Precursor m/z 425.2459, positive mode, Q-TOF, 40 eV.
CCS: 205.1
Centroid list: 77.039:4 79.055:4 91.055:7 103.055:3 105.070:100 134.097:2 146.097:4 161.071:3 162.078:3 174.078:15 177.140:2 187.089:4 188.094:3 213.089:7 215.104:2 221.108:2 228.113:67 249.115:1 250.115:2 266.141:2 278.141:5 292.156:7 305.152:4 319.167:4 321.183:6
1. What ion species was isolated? [M+H]+
2. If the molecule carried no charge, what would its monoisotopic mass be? 424.2375
3. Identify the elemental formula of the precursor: C26H29N6+
4. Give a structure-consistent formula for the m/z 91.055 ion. C7H7+
5. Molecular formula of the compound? C26H28N6
6. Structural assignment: Cc1ccccc1Cn1c(-c2ccccn2)nnc1N1CCN(Cc2ccccc2)CC1
